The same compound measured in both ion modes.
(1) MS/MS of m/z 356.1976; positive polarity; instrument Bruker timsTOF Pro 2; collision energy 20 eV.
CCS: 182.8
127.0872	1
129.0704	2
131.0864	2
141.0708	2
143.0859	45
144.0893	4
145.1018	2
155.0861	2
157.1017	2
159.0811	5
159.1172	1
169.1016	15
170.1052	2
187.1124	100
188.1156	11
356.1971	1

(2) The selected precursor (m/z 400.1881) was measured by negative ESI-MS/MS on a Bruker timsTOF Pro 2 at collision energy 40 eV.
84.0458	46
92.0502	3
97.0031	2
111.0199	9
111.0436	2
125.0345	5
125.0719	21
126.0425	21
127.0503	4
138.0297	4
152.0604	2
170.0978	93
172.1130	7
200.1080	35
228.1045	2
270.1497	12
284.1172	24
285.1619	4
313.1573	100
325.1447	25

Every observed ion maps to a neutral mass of 355.1903 from 356.1976 as [M+H]+, 355.1899 from 400.1881 as [M+HCOO]-.
What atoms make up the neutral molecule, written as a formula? C20H25N3O3
Annotated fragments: from the [M+H]+ precursor, 187.1124 C13H15O+, 169.1016 C13H13+, 159.0811 C11H11O+, 143.0859 C11H11+
Tentative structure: CCc1onc(C)c1NC(=O)NC1c2ccccc2CC12CCOCC2
